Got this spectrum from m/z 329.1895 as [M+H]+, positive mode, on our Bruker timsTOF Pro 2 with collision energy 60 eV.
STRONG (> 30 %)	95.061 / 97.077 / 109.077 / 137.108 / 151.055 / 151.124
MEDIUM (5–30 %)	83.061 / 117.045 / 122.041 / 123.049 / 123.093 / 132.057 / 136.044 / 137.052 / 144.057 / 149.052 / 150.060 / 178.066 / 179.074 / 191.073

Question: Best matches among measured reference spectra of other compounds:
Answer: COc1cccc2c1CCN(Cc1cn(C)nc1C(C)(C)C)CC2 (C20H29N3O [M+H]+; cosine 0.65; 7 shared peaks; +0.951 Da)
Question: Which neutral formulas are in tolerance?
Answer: C16H25F5O (-1.0 ppm), C14H30F2N2S2 (+1.1 ppm), C14H30FO5P (+2.2 ppm), C17H21FN6 (+3.2 ppm); 34 CHNOPSFCl formulas within 10 ppm
Question: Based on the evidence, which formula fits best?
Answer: C17H21FN6
Question: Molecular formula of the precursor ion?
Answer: C17H22FN6+
Question: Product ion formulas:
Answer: 191.073 C9H8FN4+, 179.074 C8H8FN4+, 151.124 C9H15N2+, 137.108 C8H13N2+, 123.093 C7H11N2+, 123.049 C7H6FN+, 97.077 C5H9N2+, 95.061 C5H7N2+
Question: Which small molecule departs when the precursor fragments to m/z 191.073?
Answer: C8H14N2
Question: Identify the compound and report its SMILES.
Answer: Cn1cc(CNc2ccc(F)c(-c3nc[nH]n3)c2)c(C(C)(C)C)n1
